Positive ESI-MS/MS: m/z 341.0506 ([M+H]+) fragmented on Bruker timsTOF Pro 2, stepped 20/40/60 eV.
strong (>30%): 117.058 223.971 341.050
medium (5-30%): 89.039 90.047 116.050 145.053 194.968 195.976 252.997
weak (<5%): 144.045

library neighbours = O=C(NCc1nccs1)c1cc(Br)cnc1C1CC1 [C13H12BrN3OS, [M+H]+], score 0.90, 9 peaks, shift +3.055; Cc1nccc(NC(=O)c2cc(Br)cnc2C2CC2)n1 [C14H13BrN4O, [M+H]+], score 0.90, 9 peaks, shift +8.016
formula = C14H17BrN2O3
groups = amide; pyridine; aryl bromide
smiles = O=C(NCC1COCCO1)c1cc(Br)cnc1C1CC1
